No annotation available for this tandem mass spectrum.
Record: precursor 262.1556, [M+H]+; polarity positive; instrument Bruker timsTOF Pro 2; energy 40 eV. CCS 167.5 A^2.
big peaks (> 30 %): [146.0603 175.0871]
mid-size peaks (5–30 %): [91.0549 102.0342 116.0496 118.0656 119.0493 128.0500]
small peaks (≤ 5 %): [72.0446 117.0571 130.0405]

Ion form [M+H]+; neutral M computed as 262.1556 - 1.0073 = 261.1483.
10 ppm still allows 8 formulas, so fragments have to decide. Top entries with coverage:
C7H19N9S -0.3 ppm, 4%
C14H19N3O2 +2.3 ppm, 100%
C9H20ClN7 +5.6 ppm, 61%
C7H16FN9O +8.2 ppm, 93%
Fragment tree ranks C14H19N3O2 first (+2.3 ppm, RDBE 7).
Formulas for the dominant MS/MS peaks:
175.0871 C10H11N2O+, loss of C4H9NO
146.0603 C9H8NO+, loss of C5H12N2O
128.0500 C9H6N+, loss of C5H14N2O2
119.0493 C8H7O+, loss of C6H13N3O
118.0656 C8H8N+, loss of C6H12N2O2
116.0496 C8H6N+, loss of C6H14N2O2
102.0342 C7H4N+, loss of C7H16N2O2
91.0549 C7H7+, loss of C7H13N3O2
72.0446 C3H6NO+, loss of C11H14N2O
Correct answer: CC(C)N(CCOc1ccc(C#N)cc1)CC(N)=O with formula C14H19N3O2
